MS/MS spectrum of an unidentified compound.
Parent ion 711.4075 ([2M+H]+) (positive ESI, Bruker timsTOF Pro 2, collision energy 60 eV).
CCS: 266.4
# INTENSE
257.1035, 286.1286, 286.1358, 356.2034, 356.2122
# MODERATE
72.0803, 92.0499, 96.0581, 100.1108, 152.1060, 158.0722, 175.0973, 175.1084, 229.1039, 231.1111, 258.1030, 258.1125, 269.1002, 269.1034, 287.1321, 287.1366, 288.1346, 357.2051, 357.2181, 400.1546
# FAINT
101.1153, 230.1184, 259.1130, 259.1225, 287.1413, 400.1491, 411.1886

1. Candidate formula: C19H25N5O2
2. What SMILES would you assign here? O=C(Nc1cnn(Cc2ccccn2)c1)C1CC(=O)N(C(CC)CC)C1
3. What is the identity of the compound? 5-oxo-1-(pentan-3-yl)-N-{1-[(pyridin-2-yl)methyl]-1H-pyrazol-4-yl}pyrrolidine-3-carboxamide
